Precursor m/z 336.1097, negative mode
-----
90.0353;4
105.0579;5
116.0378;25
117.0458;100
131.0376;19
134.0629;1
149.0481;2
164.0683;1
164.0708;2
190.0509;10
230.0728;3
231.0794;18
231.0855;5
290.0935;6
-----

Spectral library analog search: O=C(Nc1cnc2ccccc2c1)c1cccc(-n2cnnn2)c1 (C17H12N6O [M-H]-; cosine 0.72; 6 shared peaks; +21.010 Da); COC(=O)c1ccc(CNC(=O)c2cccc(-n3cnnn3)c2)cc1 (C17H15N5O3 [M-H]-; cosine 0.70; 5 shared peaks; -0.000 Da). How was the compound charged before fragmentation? [M-H]-. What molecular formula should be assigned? C17H15N5O3. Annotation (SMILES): COC(=O)c1ccc(C)c(NC(=O)c2ccc(-n3cnnn3)cc2)c1. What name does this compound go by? methyl 4-methyl-3-[4-(1H-1,2,3,4-tetrazol-1-yl)benzamido]benzoate. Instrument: Bruker timsTOF Pro 2. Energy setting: 40 eV. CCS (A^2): 186.1.
